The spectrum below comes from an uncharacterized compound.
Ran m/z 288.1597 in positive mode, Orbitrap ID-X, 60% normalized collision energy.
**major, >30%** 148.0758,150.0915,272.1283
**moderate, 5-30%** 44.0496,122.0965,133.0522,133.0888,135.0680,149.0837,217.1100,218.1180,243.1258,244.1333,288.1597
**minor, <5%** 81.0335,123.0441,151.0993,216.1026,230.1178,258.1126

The [M+H]+ assignment implies a neutral mass of 288.1597 - 1.0073 = 287.1524 Da.
Within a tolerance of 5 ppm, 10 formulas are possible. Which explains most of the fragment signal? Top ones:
C8H23FN5O3P +0.6 ppm, 91%
C17H21NO3 +1.0 ppm, 100%
C7H19F2N7O3 +2.4 ppm, 93%
The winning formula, C17H21NO3, shows a +1.0 ppm deviation and RDBE 8.
Assigned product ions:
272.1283 C16H18NO3+, loss of CH4
244.1333 C15H18NO2+, loss of C2H4O
218.1180 C13H16NO2+, loss of C4H6O
150.0915 C9H12NO+, loss of C8H10O2
149.0837 C9H11NO+, loss of C8H11O2
148.0758 C9H10NO+, loss of C8H12O2
135.0680 C8H9NO+, loss of C9H13O2
122.0965 C8H12N+, loss of C9H10O3
44.0496 C2H6N+, loss of C15H16O3
The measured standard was D7-Mesembrenone (C17H21NO3), SMILES C12=CC(=O)CCC1(c1ccc(OC)c(OC)c1)CCN2C.
